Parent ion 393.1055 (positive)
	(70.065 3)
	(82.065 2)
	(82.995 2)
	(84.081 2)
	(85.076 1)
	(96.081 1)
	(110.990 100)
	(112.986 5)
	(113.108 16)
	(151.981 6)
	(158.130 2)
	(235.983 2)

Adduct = [M+H]+
Formula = C17H20N4O3S2
Fragments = 151.981 C6H2NO2S+, 113.108 C6H13N2+, 110.990 C5H3OS+
Smiles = NC(=O)CN1CCCN(C(=O)c2ccsc2NC(=O)c2cccs2)CC1
Instrument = Bruker timsTOF Pro 2
Collision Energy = 60 eV
Ccs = 184.9
